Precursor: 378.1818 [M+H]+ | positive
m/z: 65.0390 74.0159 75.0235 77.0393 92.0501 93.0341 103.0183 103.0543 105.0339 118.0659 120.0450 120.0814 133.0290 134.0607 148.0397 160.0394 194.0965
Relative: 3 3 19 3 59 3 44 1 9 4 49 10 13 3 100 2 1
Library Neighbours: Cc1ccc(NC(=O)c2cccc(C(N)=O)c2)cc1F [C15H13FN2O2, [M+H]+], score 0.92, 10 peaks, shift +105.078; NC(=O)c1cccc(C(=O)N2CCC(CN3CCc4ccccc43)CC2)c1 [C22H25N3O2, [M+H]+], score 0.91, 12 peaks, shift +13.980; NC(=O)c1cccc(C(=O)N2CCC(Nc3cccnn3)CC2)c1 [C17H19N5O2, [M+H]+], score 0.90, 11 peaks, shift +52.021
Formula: C22H23N3O3
Diagnostic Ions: 105.0339 = benzoyl, 77.0393 = phenyl
Smiles: NC(=O)c1cccc(C(=O)N2CCC(C(=O)N3CCc4ccccc43)CC2)c1
Instrument: Bruker timsTOF Pro 2
Collision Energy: 60 eV
Ccs: 194.7
